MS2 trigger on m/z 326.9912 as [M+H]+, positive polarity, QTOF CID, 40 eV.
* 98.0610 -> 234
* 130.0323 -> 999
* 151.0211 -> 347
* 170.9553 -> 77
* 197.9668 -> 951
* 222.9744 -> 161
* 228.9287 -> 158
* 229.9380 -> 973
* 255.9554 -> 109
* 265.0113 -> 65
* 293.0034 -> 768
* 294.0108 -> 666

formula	C11H11BrN4OS
fragments	255.9554 C8H7BrN3S+; 197.9668 C6H5BrN3+; 130.0323 C5H8NOS+; 98.0610 C5H8NO+
smiles	CN1CCC(Sc2nc3cc(Br)cnc3[nH]2)C1=O
